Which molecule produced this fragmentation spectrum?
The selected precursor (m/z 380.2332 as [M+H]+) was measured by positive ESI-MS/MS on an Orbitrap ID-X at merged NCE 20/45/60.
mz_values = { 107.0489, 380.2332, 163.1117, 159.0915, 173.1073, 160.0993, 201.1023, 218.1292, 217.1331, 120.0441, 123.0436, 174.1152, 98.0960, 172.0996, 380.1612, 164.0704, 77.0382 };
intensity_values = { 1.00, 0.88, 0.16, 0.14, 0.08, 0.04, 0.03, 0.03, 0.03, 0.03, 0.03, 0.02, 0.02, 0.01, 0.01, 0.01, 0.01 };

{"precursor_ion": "C23H30N3O2+", "fragments": "218.1292 C12H16N3O+, 201.1023 C12H13N2O+, 173.1073 C11H13N2+, 163.1117 C11H15O+, 160.0993 C10H12N2+, 159.0915 C10H11N2+, 107.0489 C7H7O+", "formula": "C23H29N3O2", "rdbe": "11", "smiles": "CCCCOc1ccc(CNC(=O)CCc2ccc3nc(CC)[nH]c3c2)cc1", "name": "N-[(4-BUTOXYPHENYL)METHYL]-3-(2-ETHYL-1H-1,3-BENZODIAZOL-5-YL)PROPANAMIDE"}
